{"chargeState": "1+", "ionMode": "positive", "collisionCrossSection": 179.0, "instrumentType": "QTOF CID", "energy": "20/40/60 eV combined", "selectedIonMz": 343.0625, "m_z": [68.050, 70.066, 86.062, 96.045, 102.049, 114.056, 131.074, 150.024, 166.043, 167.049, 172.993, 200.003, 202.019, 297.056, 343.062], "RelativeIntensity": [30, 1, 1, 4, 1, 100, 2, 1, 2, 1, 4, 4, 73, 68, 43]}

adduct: [M+H]+
formula: C15H16Cl2N2O3
groups: carboxylic acid; amide; secondary amine; benzene ring; pyrrolidine; aryl chloride
smiles: O=C(O)C1CCC(C(=O)N2CCc3c(ccc(Cl)c3Cl)C2)N1
name: (2S,5R)-5-(5,6-dichloro-1,2,3,4-tetrahydroisoquinoline-2-carbonyl)pyrrolidine-2-carboxylic acid
